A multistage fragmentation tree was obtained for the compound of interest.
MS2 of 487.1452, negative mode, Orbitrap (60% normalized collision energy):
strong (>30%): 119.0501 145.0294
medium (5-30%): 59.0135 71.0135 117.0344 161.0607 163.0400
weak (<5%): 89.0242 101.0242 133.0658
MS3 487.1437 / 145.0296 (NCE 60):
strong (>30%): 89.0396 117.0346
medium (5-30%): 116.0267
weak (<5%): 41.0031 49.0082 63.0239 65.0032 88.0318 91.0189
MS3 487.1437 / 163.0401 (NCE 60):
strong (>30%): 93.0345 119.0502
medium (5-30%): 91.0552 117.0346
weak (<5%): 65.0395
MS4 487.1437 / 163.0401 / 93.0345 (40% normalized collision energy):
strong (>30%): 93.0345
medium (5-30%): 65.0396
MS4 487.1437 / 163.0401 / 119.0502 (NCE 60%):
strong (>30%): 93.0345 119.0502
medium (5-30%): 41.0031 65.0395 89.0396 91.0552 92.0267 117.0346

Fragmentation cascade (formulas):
C21H27O13-, minus C12H22O11 gives C9H5O2-
C21H27O13-, minus C12H20O10 gives C9H7O3-, minus C3H2O2 gives C6H5O-
C21H27O13-, minus C12H20O10 gives C9H7O3-, minus CO2 gives C8H7O-
ADDUCT: [M-H]-
FORMULA: C21H28O13
CLASS: Hydroxycinnamic acids and derivatives
SMILES: O=C(C=Cc1ccc(O)cc1)OCC1OC(OC2(CO)OC(CO)C(O)C2O)C(O)C(O)C1O
